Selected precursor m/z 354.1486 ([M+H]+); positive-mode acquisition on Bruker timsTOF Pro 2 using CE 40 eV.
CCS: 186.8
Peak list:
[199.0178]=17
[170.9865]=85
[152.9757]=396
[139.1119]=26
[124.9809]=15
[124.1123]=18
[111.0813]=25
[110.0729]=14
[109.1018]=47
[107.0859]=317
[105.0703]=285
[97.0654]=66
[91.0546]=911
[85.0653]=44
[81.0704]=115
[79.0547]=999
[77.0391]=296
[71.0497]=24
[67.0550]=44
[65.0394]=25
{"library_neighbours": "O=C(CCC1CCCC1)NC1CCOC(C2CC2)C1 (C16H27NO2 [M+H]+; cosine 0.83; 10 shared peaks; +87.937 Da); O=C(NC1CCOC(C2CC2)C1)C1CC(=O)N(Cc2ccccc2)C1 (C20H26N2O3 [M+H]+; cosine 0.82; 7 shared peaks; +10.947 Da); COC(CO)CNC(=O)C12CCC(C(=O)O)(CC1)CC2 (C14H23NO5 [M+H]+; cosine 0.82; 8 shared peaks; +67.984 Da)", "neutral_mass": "353.1409", "candidate_formulas": "C16H23N3O4S (+1.1 ppm), C19H22F3NS (-3.3 ppm), C16H20FN3O5 (+7.4 ppm); 65 CHNOPSFCl formulas within 10 ppm", "formula": "C16H23N3O4S", "groups": "amide; methoxy; carbamate; thiazole", "smiles": "CCOC(=O)Nc1scnc1C(=O)NC1C(C)C(OC)C12CCC2", "name": "ethyl N-[4-({3-methoxy-2-methylspiro[3.3]heptan-1-yl}carbamoyl)-1,3-thiazol-5-yl]carbamate"}
